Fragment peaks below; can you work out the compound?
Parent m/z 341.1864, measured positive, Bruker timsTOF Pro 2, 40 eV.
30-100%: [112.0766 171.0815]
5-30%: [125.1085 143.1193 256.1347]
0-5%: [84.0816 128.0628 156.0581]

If [M+H]+ is correct, the neutral compound is 341.1864 - 1.0073 = 340.1791 Da.
Elemental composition C20H24N2O3 (+1.3 ppm, RDBE 10), picked from 42 formulas within 10 ppm.
Assigned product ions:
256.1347 C16H18NO2+, loss of C4H7NO
171.0815 C12H11O+, loss of C8H14N2O2
143.1193 C7H15N2O+, loss of C13H10O2
125.1085 C7H13N2+, loss of C13H12O3
112.0766 C6H10NO+, loss of C14H15NO2
Verdict: COc1ccc2cccc(CC(=O)N(C)CCN3CCCC3=O)c2c1 (formula C20H24N2O3).
